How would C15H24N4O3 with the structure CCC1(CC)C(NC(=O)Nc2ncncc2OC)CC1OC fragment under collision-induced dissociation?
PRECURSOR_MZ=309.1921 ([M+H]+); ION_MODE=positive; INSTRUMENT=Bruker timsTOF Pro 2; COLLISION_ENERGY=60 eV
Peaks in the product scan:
77.038  3; 79.030  5 <C4H3N2+>; 83.048  21 <C5H7O+>; 111.042  100; 115.055  3; 126.066  43 <C5H8N3O+>; 137.024  7; 152.046  7 <C6H6N3O2+>
Collision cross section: 176.8
